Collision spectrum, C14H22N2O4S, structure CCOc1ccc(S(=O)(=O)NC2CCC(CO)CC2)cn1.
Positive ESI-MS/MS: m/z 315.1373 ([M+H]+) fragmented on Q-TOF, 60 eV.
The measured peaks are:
{76.019, 4}
{77.027, 12}
{78.035, 51}
{79.980, 6}
{93.045, 14}
{94.030, 21}
{95.037, 100}
{95.086, 7}
{111.056, 4}
{112.040, 4}
{157.007, 52}
{175.018, 83}
